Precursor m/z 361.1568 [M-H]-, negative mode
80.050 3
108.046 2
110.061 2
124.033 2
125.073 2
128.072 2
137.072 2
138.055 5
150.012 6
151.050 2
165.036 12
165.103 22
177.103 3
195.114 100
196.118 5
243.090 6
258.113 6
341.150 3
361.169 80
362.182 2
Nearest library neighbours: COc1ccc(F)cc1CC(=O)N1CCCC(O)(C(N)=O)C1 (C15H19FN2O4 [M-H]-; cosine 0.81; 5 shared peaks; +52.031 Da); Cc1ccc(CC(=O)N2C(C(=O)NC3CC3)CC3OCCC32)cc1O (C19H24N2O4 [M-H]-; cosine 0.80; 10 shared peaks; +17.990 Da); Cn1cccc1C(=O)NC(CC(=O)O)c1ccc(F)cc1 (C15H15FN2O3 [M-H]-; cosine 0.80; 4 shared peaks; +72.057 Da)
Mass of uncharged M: 362.1642
Molecular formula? C19H23FN2O4
Write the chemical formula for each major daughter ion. 258.113 C15H16NO3-; 195.114 C10H15N2O2-; 165.103 C9H13N2O-; 165.036 C9H6FO2-; 150.012 C8H3FO2-; 138.055 C7H8NO2-; 80.050 C5H6N-
In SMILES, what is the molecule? COc1ccc(CC(=O)N2C(C(=O)NC3CC3)CC3OCCC32)c(F)c1
Instrument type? Bruker timsTOF Pro 2
Which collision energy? stepped 20/40/60 eV
Collision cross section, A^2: 188.7
